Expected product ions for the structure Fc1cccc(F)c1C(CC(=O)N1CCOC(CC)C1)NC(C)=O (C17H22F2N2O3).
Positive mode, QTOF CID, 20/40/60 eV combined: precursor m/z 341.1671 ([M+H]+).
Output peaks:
strong (>30%): 142.047 [C7H6F2N+] 167.031 [C9H5F2O+] 184.058 [C9H8F2NO+] 226.068 [C11H10F2NO2+]
medium (5-30%): 116.108 [C6H14NO+] 119.030 139.036 [C8H5F2+] 142.087 [C7H12NO2+] 341.168 [C17H23F2N2O3+]
weak (<5%): 147.036 282.131 [C15H18F2NO2+] 299.157 [C15H21F2N2O2+]
CCS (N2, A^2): 179.4
